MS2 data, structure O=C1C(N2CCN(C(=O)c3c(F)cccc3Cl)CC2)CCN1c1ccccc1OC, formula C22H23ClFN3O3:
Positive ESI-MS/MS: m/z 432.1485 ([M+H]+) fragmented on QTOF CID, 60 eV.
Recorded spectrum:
High (above 30% of base peak): m/z 120.0447 [C7H6NO+], 121.0526, 136.0762 [C8H10NO+], 156.9855 [C7H3ClFO+]
Mid (5-30%): m/z 93.0576 [C6H7N+], 128.9903 [C6H3ClF+], 200.0277 [C9H8ClFNO+], 226.0428 [C11H10ClFNO+]
Low (below 5%): m/z 77.0386 [C6H5+], 91.0544 [C7H7+], 106.0654 [C7H8N+], 108.0810 [C7H10N+], 118.0660
CCS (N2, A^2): 204.6
